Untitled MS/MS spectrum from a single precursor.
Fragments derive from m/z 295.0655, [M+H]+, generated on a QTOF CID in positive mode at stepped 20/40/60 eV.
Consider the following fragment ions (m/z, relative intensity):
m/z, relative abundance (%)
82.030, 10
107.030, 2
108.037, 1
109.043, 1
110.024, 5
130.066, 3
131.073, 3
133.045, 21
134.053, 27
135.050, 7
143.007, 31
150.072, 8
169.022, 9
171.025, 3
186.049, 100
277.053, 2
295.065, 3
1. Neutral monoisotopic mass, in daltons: 294.0571
2. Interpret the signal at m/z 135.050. C8H6FN+
3. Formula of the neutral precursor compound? C14H12ClFN2O2
4. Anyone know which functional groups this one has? amide; benzene ring; aryl fluoride; aryl chloride
5. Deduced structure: Fc1cccc(Cl)c1C1CC1NC(=O)Cc1ccon1
6. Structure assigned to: N-[(1R,2S)-2-(2-chloro-6-fluorophenyl)cyclopropyl]-2-(1,2-oxazol-3-yl)acetamide
